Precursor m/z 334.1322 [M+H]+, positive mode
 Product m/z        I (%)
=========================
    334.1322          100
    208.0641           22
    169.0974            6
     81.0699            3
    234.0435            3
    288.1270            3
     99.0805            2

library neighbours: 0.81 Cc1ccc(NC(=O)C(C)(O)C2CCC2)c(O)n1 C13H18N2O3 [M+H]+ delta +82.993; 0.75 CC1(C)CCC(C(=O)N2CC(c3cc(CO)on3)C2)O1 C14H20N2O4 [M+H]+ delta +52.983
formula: C17H20ClN3O2
smiles: Cc1cc(NC(=O)C2CCC(C)(C)O2)n(-c2ccc(Cl)cc2)n1
name: N-[1-(4-chlorophenyl)-3-methyl-1H-pyrazol-5-yl]-5,5-dimethyloxolane-2-carboxamide
instrument: Orbitrap ID-X
collision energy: NCE 20
